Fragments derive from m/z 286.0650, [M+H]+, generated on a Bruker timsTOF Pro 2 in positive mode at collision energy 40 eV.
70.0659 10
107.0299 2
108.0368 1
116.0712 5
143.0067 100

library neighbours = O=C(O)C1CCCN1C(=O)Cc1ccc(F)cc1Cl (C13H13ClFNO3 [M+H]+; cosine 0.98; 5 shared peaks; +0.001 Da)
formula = C13H13ClFNO3
fragments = 143.0067 C7H5ClF+; 116.0712 C5H10NO2+; 70.0659 C4H8N+
diagnostic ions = 70.0659 = pyrrolinium (proline/pyrrolidine immonium)
groups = carboxylic acid, amide, benzene ring, pyrrolidine, aryl fluoride, aryl chloride
smiles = O=C(O)C1CCCN1C(=O)Cc1c(F)cccc1Cl
